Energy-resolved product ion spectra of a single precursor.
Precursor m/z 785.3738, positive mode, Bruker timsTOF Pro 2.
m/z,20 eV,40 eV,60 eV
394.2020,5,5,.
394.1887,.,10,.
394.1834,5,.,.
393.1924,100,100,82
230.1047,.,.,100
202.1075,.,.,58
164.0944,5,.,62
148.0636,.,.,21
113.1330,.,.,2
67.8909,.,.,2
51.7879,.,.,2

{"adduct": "[2M+H]+", "formula": "C18H20N10O", "smiles": "CN(C)c1cnc(-c2noc(C3CCN(c4ccc5nncn5n4)CC3)n2)cn1"}
